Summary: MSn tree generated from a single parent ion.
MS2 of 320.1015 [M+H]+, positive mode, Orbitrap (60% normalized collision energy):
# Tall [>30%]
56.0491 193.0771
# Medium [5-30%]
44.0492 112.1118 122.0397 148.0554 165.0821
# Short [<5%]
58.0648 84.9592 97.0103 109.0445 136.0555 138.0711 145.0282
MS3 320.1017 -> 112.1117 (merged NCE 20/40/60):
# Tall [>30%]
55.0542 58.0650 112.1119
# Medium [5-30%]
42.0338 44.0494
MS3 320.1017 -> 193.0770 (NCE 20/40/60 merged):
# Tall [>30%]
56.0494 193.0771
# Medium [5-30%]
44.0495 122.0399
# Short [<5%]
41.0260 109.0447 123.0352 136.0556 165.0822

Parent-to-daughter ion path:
C13H14F4N3O2+ -(C3H4F3NO)-> C10H10FN2O+
What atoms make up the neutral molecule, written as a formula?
C13H13F4N3O2
Which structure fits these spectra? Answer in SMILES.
O=C(CN1CCN(c2ccc(F)cc2)C1=O)NCC(F)(F)F
